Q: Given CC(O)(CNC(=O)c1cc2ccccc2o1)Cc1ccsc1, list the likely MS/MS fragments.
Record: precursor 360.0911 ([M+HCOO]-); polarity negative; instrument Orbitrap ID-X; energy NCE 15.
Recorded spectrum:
+++, over 30%: 314.0855
++, 5 to 30%: 44.9976, 216.0661
